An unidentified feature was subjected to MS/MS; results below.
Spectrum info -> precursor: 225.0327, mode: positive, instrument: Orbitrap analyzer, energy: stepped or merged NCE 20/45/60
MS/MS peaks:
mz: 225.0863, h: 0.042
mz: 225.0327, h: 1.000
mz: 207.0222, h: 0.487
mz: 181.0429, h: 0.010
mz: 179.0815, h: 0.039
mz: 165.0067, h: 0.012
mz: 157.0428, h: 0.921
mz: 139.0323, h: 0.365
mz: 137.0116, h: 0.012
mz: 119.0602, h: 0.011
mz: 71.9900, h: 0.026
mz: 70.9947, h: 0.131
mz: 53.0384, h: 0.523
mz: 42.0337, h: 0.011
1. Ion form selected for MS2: [M+H]+
2. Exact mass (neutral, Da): 224.0256
3. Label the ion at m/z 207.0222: C9H7N2O2S+
4. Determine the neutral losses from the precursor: H2O (water) to 207.0222
5. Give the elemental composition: C9H8N2O3S
6. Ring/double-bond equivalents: 7
7. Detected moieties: carboxylic acid; thiazole; pyrimidine
8. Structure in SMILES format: Cc1sc2ncc(C(=O)O)c(=O)n2c1C
